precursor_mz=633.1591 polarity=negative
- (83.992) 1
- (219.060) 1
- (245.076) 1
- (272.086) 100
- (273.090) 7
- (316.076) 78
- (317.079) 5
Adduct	[2M-H]-
Formula	C15H15N3O3S
Fragments	316.076 C15H14N3O3S-; 272.086 C14H14N3OS-
Groups	carboxylic acid; amide; pyridine; thiazole
Smiles	O=C(O)c1cccc(C(=O)NC2(c3nccs3)CCCC2)n1
Name	6-{[1-(1,3-thiazol-2-yl)cyclopentyl]carbamoyl}pyridine-2-carboxylic acid
Instrument	Bruker timsTOF Pro 2
Collision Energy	stepped 20/40/60 eV
Ccs	244.9
